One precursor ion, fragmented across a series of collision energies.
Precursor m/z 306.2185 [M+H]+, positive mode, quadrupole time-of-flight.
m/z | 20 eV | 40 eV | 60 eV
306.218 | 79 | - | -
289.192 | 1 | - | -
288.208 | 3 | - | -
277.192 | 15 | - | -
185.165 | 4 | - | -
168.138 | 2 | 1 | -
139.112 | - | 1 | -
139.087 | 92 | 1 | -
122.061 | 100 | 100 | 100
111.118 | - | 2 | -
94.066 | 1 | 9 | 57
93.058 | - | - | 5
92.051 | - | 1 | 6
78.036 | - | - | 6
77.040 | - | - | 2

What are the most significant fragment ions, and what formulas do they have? 277.192 C16H25N2O2+, 139.087 C7H11N2O+, 122.061 C7H8NO+, 94.066 C6H8N+
Elemental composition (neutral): C17H27N3O2
Deduced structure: NCC(C(=O)NCc1cc(C)c[nH]c1=O)C1CCCCCC1
